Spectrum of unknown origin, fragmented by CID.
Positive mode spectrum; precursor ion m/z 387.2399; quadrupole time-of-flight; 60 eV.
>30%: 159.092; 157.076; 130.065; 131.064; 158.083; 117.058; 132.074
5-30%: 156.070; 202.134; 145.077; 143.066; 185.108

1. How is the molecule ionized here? [M+H]+
2. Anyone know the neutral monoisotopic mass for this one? 386.2318
3. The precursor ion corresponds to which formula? C21H31N4O3+
4. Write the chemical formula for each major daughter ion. 159.092 C10H11N2+; 158.083 C7H12NO3+; 157.076 C10H9N2+; 130.065 C9H8N+; 117.058 C8H7N+
5. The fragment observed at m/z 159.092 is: C10H11N2+
6. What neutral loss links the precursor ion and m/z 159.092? C11H20N2O3
7. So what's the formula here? C21H30N4O3
8. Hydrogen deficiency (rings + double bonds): 9
9. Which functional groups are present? methoxy, aniline nitrogen, urea, benzene ring, indole, piperazine
10. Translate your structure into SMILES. COCC(NC(=O)N1CCN(c2cccc3[nH]ccc23)CC1)C1CCOCC1
